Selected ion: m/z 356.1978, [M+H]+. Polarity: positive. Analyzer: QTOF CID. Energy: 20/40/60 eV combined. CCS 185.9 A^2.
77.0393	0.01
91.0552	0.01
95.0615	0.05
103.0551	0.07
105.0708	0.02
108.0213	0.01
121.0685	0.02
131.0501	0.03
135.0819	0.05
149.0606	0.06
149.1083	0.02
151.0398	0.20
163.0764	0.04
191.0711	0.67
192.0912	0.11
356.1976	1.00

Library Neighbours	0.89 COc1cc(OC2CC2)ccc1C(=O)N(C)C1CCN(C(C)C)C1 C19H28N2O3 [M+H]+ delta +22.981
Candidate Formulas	C14H31Cl2N5O (-0.1 ppm), C20H25N3O3 (+2.6 ppm), C15H34ClN3S2 (+6.4 ppm), C10H29N9OS2 (-8.8 ppm); 42 CHNOPSFCl formulas within 10 ppm
Formula	C20H25N3O3
Smiles	COc1cc(OC2CC2)ccc1C(=O)N1CCC(Cc2cnn(C)c2)C1
Name	4-{[1-(4-cyclopropoxy-2-methoxybenzoyl)pyrrolidin-3-yl]methyl}-1-methyl-1H-pyrazole
